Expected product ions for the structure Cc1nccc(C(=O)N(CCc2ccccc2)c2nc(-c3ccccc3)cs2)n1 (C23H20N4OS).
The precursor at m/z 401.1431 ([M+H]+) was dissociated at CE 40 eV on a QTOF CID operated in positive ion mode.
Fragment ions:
```text
mass=77.0384;height=5 (C6H5+)
mass=79.0542;height=8 (C6H7+)
mass=93.0449;height=24 (C5H5N2+)
mass=95.0605;height=7 (C5H7N2+)
mass=103.0543;height=6 (C8H7+)
mass=105.0701;height=100 (C8H9+)
mass=135.0668;height=2
mass=176.0406;height=4 (C9H8N2S+)
mass=189.0489;height=4 (C10H9N2S+)
mass=201.0488;height=8 (C11H9N2S+)
mass=203.0298;height=5
mass=228.0595;height=3
mass=242.0752;height=53
mass=244.0727;height=3
mass=252.0591;height=6
mass=269.0860;height=39 (C14H13N4S+)
mass=271.0835;height=3
mass=297.0802;height=6 (C15H13N4OS+)
mass=307.0901;height=2 (C18H15N2OS+)
mass=373.1476;height=15 (C22H21N4S+)
```
Ion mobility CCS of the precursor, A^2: 192.4
